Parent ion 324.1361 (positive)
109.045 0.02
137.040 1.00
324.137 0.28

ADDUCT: [M+H]+
FORMULA: C15H18FN3O4
RDBE: 8
GROUPS: amide, methoxy, benzene ring, pyrrolidine, aryl fluoride
SMILES: COC1CN(C(=O)c2ccc(F)c(C)c2)CC1NC(=O)C(N)=O
INSTRUMENT: Bruker timsTOF Pro 2
COLLISION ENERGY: 20 eV
CCS: 175.5
